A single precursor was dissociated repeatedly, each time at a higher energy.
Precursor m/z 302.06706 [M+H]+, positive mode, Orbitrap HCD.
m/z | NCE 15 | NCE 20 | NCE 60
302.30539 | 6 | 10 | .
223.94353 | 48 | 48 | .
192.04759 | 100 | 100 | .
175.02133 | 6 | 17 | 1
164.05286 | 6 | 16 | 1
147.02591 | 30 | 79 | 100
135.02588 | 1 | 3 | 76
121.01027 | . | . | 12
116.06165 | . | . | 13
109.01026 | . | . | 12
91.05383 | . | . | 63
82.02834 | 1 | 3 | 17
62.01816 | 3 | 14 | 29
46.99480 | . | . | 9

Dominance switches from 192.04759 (C10H10NOS+) to 147.02591 (C9H7S+) across the collision energy range.
Q: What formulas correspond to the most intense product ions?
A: 192.04759 C10H10NOS+, 175.02133 C10H7OS+, 164.05286 C9H10NS+, 147.02591 C9H7S+, 135.02588 C8H7S+, 121.01027 C7H5S+, 109.01026 C6H5S+, 82.02834 C4H4NO+
Q: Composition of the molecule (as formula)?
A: C16H15NOS2
Q: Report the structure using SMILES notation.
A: C1(Sc2ccccc2)(Sc2ccccc2)CCNC1=O
